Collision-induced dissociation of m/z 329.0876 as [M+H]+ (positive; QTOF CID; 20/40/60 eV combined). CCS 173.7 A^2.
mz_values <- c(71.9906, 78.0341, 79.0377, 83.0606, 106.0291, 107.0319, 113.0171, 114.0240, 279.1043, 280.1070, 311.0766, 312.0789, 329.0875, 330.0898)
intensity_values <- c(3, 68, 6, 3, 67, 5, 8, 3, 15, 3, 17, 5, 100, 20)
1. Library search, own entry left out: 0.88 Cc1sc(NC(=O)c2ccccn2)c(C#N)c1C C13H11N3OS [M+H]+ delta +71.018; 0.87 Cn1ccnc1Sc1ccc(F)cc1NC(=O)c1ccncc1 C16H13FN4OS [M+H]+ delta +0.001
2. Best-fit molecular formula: C16H13FN4OS
3. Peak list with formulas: 311.0766 C16H12FN4S+, 106.0291 C6H4NO+, 78.0341 C5H4N+
4. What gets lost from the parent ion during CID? H2O (water) to 311.0766
5. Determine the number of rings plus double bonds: 12
6. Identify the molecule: N-{5-fluoro-2-[(1-methyl-1H-imidazol-2-yl)sulfanyl]phenyl}pyridine-3-carboxamide
7. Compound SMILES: Cn1ccnc1Sc1ccc(F)cc1NC(=O)c1cccnc1
